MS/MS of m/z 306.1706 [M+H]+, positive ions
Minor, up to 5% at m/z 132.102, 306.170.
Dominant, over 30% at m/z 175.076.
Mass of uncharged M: 305.1627. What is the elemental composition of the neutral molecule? C17H23NO4. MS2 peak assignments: 175.076 C11H11O2+. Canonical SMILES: CC(C)N(CCC(=O)O)C(=O)c1cccc2c1OC(C)(C)C2. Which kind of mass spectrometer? Bruker timsTOF Pro 2. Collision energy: 20 eV. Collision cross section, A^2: 170.9.
